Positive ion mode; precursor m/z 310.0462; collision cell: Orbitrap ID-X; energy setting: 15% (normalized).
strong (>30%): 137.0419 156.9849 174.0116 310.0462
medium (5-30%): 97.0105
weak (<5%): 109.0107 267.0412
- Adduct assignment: [M+H]+
- Deduce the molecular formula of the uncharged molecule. C15H13ClFNOS
- Molecular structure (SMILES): O=C(NCC1(c2cccs2)CC1)c1c(F)cccc1Cl
